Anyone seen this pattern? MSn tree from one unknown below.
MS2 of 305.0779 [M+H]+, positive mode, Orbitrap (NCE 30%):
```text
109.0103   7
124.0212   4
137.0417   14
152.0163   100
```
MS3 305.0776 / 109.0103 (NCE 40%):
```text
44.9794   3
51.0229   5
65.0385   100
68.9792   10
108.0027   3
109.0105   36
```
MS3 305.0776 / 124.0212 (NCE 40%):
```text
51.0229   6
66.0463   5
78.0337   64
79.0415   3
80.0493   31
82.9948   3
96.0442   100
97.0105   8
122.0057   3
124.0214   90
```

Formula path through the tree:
C15H17N2OS2+, minus C9H12N2OS gives C6H5S+
C15H17N2OS2+, minus C9H11NOS gives C6H6NS+
{"formula": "C15H16N2OS2", "smiles": "c1cnc(SC)c(C(=O)NCC2(c3ccsc3)CC2)c1"}
